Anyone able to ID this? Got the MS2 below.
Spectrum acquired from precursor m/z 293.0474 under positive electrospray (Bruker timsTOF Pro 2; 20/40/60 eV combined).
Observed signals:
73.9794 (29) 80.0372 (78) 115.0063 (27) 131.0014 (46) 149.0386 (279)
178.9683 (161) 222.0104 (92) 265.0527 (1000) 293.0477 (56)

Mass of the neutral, [M+H]+ basis: 293.0474 - 1.0073 = 292.0401 Da
10 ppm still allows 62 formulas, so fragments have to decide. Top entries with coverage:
C9H10ClF5N2O -0.2 ppm, 100%
C8H10F5N2O2P +0.4 ppm, 100%
C7H7ClF2N8O +0.6 ppm, 100%
C9H13ClN4O3S +1.5 ppm, 100%
C8H13N4O4PS +2.1 ppm, 100%
C9H13ClN4O3S and C9H10ClF5N2O explain the fragments about equally well. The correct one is C9H13ClN4O3S (+1.5 ppm, RDBE 5).
Can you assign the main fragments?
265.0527 C8H14ClN4O2S+, loss of carbon monoxide (CO)
222.0104 C6H9ClN3O2S+, loss of C3H5NO
178.9683 C4H4ClN2O2S+, loss of C5H10N2O
149.0386 C4H9N2O2S+, loss of C5H5ClN2O
80.0372 C4H4N2+, loss of C5H10ClN2O3S
Rough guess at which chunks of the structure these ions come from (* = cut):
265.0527 *NCCN(C(*)C)S(=O)(=O)c1c(Cl)cnn1C
178.9683 *S(=O)(=O)c1c(Cl)cnn1C
80.0372 *c1cnn(C)c1*
Verdict: CC1C(=O)NCCN1S(=O)(=O)c1c(Cl)cnn1C (formula C9H13ClN4O3S).
Alternative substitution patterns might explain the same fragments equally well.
